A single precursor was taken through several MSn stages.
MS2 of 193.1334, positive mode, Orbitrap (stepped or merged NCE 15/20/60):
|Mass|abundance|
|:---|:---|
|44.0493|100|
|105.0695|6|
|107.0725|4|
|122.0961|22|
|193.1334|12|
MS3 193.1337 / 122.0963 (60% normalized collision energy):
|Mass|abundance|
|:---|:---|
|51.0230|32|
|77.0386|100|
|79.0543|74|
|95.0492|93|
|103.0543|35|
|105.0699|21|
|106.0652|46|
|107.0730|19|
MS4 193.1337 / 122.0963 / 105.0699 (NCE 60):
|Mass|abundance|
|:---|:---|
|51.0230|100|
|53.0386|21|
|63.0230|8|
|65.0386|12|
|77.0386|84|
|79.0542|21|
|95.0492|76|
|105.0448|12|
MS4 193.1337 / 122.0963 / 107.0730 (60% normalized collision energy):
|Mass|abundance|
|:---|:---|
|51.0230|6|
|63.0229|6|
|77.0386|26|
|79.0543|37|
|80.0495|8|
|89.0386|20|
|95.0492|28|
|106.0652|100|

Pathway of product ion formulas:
C11H17N2O+, minus C3H5NO gives C8H12N+, minus H3N gives C8H9+
C11H17N2O+, minus C3H5NO gives C8H12N+, minus CH3 gives C7H9N+
Adduct	[M+H]+
Formula	C11H16N2O
Name	tocainide
Smiles	Cc1cccc(C)c1NC(=O)C(C)N
